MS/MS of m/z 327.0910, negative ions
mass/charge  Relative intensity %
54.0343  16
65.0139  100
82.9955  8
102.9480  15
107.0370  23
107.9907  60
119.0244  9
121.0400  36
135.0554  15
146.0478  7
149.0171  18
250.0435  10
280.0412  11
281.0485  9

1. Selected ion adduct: [M-H]-
2. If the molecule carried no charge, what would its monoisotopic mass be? 328.0994
3. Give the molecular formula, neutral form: C16H16N4O2S
4. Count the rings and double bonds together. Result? 11
5. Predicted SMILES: COc1ncccc1CN(C)C(=O)c1cc(-c2cccs2)[nH]n1
6. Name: N-[(2-METHOXYPYRIDIN-3-YL)METHYL]-N-METHYL-3-(THIOPHEN-2-YL)-1H-PYRAZOLE-5-CARBOXAMIDE
7. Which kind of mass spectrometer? Orbitrap ID-X
8. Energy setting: 60% (normalized)
